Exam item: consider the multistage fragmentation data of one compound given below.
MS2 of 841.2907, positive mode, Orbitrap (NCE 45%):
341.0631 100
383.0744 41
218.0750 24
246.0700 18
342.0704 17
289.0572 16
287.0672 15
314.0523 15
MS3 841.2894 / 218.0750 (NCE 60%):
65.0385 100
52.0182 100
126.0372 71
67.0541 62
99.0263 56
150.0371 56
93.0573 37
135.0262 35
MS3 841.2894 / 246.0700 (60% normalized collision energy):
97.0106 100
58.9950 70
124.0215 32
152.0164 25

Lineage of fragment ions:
C42H46ClN8O7S+, minus C31H34ClN5O7 gives C11H12N3S+
C42H46ClN8O7S+, minus C30H34ClN5O6 gives C12H12N3OS+
What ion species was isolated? [M+H]+
Neutral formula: C42H45ClN8O7S
SMILES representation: Cc1sc2c(c1C)C(c1ccc(Cl)cc1)=NC(CC(=O)NCCCCCCCCNC(=O)COc1cccc3c1C(=O)N(C1CCC(=O)NC1=O)C3=O)c1nnc(C)n1-2
Identify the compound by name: dBET6
